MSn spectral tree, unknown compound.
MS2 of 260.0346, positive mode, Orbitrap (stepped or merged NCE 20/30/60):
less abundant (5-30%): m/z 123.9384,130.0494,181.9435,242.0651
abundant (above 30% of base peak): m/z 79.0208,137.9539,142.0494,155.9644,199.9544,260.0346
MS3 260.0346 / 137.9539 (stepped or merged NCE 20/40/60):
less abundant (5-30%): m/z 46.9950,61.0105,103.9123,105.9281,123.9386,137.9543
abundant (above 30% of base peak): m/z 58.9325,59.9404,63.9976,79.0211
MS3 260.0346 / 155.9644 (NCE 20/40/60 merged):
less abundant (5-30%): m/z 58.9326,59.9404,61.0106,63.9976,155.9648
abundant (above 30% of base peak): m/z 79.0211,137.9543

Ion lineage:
C11H11NNaO3S+, minus C4H10NO2 gives C7HNaOS+
- Ionization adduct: [M+Na]+
- What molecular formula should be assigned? C11H11NO3S
- SMILES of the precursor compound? O=C(O)CCN1C(=O)CSc2ccccc21
